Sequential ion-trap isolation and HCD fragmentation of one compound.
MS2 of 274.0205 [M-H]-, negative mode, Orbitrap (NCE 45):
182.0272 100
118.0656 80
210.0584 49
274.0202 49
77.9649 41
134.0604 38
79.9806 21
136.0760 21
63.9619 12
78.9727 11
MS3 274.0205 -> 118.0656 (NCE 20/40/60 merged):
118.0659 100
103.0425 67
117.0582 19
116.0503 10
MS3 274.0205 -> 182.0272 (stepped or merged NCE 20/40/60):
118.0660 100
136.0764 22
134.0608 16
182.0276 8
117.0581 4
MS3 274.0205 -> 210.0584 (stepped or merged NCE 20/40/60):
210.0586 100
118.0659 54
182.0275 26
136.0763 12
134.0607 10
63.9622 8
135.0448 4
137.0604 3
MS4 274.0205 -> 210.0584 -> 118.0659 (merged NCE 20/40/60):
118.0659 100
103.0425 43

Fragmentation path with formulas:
C10H12NO4S2- -(C2H4O2S)-> C8H8NO2S-
C10H12NO4S2- -(O2S)-> C10H12NO2S-
FORMULA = C10H13NO4S2
CLASS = Organoheterocyclic compounds > Thiochromanes
SMILES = Cc1cc2c(cc1S(N)(=O)=O)S(=O)(=O)CCC2
NAME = meticrane
